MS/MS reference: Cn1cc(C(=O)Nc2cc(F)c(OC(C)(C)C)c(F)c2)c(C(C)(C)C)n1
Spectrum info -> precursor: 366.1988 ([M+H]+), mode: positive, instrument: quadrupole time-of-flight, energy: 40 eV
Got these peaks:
82.0295	8
83.0610	11
109.0401	59
126.0918	5
139.1235	9
144.0260	4
149.0714	4
165.1028	29
185.0530	5
196.0209	10
254.0740	36
280.0897	4
295.1134	2
310.1367	100
CCS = 195.8
